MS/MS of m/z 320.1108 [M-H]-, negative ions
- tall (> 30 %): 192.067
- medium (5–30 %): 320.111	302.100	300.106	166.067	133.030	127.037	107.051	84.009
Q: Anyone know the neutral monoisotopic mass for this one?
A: 321.1176
Q: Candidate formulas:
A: C17H17F2NO3 (+1.3 ppm), C9H21F2N3O5S (+3.4 ppm), C12H15F4N5O (-10.0 ppm); 48 CHNOPSFCl formulas within 10 ppm
Q: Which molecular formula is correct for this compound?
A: C17H17F2NO3
Q: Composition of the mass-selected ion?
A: C17H16F2NO3-
Q: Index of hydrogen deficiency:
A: 9
Q: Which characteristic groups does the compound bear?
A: amide; phenol; alcohol; benzene ring; aryl fluoride
Q: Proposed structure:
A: O=C(Cc1cccc(O)c1)NCC(O)Cc1ccc(F)cc1F
Q: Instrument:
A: Bruker timsTOF Pro 2
Q: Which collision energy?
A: 20 eV
Q: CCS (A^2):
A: 168.3
